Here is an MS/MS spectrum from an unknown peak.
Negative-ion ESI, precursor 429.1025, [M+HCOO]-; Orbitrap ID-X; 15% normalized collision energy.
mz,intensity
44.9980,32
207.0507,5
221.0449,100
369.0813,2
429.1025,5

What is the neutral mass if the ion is [M+HCOO]-? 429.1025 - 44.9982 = 384.1043 Da.
We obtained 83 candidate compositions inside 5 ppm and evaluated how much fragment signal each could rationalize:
C14H12N10O4 0.0 ppm, 100%
C18H21FO6S 0.0 ppm, 100%
C17H20O10 -3.5 ppm, 100%
Parsimony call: C17H20O10 (-3.5 ppm, RDBE 8) beats C14H12N10O4, which covers the fragments equally but needs more heteroatom kinds.
Major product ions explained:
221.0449 C11H9O5-, loss of C7H12O7
44.9980 CHO2-, loss of C17H20O10
Here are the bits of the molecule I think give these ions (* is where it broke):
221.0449 *Oc1c(OC)c(OC)cc2ccc(=O)oc12
Which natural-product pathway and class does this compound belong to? Shikimates and Phenylpropanoids; Coumarins; Simple coumarins
Pretty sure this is 6,7-dimethoxy-8-[(2S,3R,4S,5S,6R)-3,4,5-trihydroxy-6-(hydroxymethyl)oxan-2-yl]oxychromen-2-one, C17H20O10, SMILES COc1cc2ccc(=O)oc2c(OC2OC(CO)C(O)C(O)C2O)c1OC.
